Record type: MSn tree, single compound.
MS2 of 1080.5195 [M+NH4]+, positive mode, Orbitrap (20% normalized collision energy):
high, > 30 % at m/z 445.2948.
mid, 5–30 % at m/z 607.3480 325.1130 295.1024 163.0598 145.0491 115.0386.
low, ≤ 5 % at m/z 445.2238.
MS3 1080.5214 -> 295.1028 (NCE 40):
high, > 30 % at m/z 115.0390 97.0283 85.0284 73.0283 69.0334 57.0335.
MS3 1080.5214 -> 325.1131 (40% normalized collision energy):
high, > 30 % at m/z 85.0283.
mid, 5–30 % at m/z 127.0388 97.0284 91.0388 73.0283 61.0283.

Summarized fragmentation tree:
C50H82NO24+ -(C38H61NO14)-> C12H21O10+
Neutral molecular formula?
C50H78O24
Which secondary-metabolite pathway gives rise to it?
Terpenoids; Steroids
SMILES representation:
CC1CCC2(OC1)OC1CC3C4CCC5CC(OC6OC(CO)C(OC7OC(CO)C(O)C(OC8OCC(O)C(O)C8O)C7OC7OC(CO)C(O)C(O)C7O)C(O)C6O)C(O)CC5(C)C4=CC(=O)C3(C)C1C2C
From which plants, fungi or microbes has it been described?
Hosta sieboldii, Hosta longipes
